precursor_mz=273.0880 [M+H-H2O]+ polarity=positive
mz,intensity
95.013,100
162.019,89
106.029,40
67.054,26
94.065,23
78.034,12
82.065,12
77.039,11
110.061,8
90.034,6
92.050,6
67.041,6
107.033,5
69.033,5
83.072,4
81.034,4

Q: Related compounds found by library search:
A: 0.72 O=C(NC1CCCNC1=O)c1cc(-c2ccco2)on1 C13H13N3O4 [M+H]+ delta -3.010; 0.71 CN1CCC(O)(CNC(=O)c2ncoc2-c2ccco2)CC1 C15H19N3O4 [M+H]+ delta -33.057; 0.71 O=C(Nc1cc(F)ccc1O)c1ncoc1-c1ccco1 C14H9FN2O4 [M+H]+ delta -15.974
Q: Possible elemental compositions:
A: C13H19ClO5 (-2.8 ppm), C14H14N2O5 (+3.5 ppm), C17H19ClS (+5.8 ppm), C8H15N6O4P (+7.1 ppm); 45 CHNOPSFCl formulas within 10 ppm
Q: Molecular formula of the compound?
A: C14H14N2O5
Q: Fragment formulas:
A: 162.019 C8H4NO3+; 106.029 C6H4NO+; 95.013 C5H3O2+; 94.065 C6H8N+; 82.065 C5H8N+; 78.034 C5H4N+; 77.039 C6H5+; 67.054 C5H7+
Q: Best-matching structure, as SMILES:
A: O=C(O)C1CCCN(C(=O)c2cc(-c3ccco3)on2)C1
Q: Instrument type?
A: Bruker timsTOF Pro 2
Q: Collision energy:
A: 40 eV
Q: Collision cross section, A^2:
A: 155.2
